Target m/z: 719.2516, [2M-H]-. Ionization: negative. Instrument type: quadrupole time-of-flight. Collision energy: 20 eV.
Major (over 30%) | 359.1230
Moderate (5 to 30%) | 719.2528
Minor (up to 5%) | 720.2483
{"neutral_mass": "360.1297", "formula": "C16H19F3N2O4"}
